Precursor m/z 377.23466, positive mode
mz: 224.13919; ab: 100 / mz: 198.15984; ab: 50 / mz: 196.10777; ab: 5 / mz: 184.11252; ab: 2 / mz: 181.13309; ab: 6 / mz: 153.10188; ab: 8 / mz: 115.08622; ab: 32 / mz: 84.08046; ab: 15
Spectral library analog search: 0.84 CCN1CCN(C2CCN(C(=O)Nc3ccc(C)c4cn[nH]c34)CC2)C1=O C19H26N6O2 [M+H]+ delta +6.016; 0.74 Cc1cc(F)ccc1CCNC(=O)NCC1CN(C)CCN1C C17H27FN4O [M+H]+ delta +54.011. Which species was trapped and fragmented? [M+H]+. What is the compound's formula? C20H29FN4O2. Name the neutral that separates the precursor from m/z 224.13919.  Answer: C9H12FN. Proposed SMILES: CCN1CCN(C2CCN(C(=O)NC(C)Cc3ccccc3F)CC2)C1=O. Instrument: Orbitrap ID-X. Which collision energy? NCE 30%.
